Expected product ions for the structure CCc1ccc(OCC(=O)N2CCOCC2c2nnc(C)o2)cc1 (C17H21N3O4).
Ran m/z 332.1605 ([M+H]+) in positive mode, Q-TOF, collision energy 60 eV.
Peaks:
tall [>30%]: 77.0391 [C6H5+] 79.0549 [C6H7+] 103.0547 [C8H7+] 105.0704 [C8H9+] | medium [5-30%]: 91.0547 [C7H7+] 98.0603 [C5H8NO+] 107.0860 [C8H11+] 135.0809 [C9H11O+]
